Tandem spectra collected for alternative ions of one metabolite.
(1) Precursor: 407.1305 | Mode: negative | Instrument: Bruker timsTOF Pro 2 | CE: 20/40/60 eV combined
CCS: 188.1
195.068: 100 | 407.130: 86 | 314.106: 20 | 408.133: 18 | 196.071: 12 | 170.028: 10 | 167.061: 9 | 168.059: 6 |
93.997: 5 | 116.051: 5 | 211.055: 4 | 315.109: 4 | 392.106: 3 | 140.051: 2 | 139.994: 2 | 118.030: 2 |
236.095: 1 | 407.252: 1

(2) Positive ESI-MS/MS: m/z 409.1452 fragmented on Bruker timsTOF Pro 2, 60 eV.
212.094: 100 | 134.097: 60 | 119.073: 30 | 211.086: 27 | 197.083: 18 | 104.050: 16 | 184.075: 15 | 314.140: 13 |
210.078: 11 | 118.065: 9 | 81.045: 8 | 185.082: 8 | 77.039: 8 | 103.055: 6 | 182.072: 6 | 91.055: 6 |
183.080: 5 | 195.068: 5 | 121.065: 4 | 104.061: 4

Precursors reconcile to 408.1378 from 407.1305 as [M-H]-; 408.1379 from 409.1452 as [M+H]+.
Give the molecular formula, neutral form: C20H20N6O2S. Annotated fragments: from the [M-H]- precursor, 211.055 C9H11N2O2S-; 195.068 C11H7N4-; 170.028 C7H8NO2S-; 116.051 C8H6N-; 93.997 CH4NO2S-. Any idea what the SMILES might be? CNS(=O)(=O)c1ccc(C(C)Nc2ccc3nnc(-c4ccccc4)n3n2)cc1.
